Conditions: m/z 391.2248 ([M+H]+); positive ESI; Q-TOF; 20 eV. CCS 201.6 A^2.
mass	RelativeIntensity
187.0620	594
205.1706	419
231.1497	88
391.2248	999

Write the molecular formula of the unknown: C22H26N6O. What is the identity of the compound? 3-{[1-(2-phenylethyl)pyrrolidin-3-yl]methyl}-1-[6-(1H-pyrazol-1-yl)pyridin-3-yl]urea. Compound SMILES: O=C(NCC1CCN(CCc2ccccc2)C1)Nc1ccc(-n2cccn2)nc1.
